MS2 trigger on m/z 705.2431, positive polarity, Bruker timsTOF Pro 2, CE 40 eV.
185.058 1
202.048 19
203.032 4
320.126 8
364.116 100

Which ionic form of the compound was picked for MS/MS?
[2M+Na]+
Give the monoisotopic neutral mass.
341.1263
Chemical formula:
C19H19NO5
Fragment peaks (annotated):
364.116 C19H19NNaO5+; 320.126 C18H19NNaO3+; 202.048 C9H9NNaO3+
Candidate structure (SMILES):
Cc1cc(C)cc(C(NC(=O)c2cccc3c2OCCO3)C(=O)O)c1
